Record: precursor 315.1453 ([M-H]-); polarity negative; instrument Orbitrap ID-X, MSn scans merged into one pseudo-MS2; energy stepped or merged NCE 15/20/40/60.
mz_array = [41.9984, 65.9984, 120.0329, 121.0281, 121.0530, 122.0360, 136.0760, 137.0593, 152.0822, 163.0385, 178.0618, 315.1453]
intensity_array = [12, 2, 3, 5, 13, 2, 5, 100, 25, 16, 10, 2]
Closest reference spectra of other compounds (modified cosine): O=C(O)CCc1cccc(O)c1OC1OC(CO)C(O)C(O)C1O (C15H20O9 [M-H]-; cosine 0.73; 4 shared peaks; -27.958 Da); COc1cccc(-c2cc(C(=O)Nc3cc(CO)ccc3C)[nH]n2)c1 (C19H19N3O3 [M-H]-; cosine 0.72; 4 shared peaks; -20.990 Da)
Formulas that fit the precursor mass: C12H25FO8 (-2.4 ppm), C16H20N4O3 (-3.0 ppm), C15H28Cl2F2 (-3.3 ppm), C9H25FN6OS2 (+3.3 ppm), C14H19F3N4O (+4.7 ppm); 19 CHNOPSFCl formulas within 5 ppm
Chemical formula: C16H20N4O3
Major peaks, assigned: 178.0618 C8H8N3O2-; 163.0385 C7H5N3O2-; 152.0822 C7H10N3O-; 137.0593 C6H7N3O-; 41.9984 CNO-
Any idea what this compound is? 1-(4-methoxy-2-methylphenyl)-3-(2-methoxy-4,6-dimethylpyrimidin-5-yl)urea
Proposed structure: COc1ccc(NC(=O)Nc2c(C)nc(OC)nc2C)c(C)c1
